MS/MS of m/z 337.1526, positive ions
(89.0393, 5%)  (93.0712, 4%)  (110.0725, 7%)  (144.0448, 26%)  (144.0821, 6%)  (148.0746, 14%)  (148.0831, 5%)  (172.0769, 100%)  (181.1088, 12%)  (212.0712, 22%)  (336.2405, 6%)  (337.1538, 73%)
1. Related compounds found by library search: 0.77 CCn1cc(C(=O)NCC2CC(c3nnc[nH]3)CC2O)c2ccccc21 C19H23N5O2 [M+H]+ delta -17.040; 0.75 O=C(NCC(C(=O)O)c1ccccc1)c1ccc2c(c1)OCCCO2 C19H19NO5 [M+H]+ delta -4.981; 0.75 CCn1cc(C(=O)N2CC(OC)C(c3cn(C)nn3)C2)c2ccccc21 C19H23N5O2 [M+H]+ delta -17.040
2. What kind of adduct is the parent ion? [M+Na]+
3. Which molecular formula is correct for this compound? C18H22N2O3
4. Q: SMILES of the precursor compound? CCn1cc(C(=O)N(CC(C)C(=O)O)C2CC2)c2ccccc21
5. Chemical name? 3-[N-cyclopropyl-1-(1-ethyl-1H-indol-3-yl)formamido]-2-methylpropanoic acid
6. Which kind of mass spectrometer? Bruker timsTOF Pro 2
7. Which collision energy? 20/40/60 eV combined
8. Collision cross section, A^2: 184.4
